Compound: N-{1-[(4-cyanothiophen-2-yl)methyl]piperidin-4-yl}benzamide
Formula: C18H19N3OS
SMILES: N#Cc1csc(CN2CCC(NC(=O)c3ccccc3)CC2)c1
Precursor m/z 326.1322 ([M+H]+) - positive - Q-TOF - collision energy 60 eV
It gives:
data <- data.frame(mz = c(77.038, 78.034, 82.066, 94.995, 105.034, 122.006),
  intensity = c(450, 70, 24, 90, 234, 1000),
  annotation = c("C6H5+", "C5H4N+", "C5H8N+", "C5H3S+", "C7H5O+", "C6H4NS+"))
Ion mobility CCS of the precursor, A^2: 181.0
